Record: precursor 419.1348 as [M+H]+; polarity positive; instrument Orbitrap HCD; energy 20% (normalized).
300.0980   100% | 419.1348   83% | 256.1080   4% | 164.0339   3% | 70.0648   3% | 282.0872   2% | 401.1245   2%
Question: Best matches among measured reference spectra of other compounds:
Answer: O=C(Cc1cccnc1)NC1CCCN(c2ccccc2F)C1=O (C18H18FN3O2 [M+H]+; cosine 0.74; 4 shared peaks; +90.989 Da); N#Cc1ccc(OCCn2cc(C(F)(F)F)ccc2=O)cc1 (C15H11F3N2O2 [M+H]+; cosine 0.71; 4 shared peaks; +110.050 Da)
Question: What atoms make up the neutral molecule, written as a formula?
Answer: C22H18N4O5
Question: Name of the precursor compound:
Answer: N-(2H-1,3-BENZODIOXOL-5-YL)-7-(3,4-DIMETHOXYPHENYL)PYRAZOLO[1,5-A]PYRIMIDINE-2-CARBOXAMIDE
Question: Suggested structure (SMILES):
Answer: COc1ccc(-c2ccnc3cc(C(=O)Nc4ccc5c(c4)OCO5)nn23)cc1OC
